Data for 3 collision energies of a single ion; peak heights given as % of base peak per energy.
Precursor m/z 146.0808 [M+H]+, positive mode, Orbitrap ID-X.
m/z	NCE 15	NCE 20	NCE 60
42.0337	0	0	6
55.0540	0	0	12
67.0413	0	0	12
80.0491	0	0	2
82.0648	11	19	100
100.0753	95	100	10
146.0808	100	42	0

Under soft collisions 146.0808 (C6H12NO3+) leads; under hard collisions 82.0648 (C5H8N+) leads.
{"fragments": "100.0753 C5H10NO+; 82.0648 C5H8N+; 67.0413 C4H5N+; 55.0540 C4H7+", "formula": "C6H11NO3", "smiles": "CC1(C(=O)O)CC(O)CN1"}
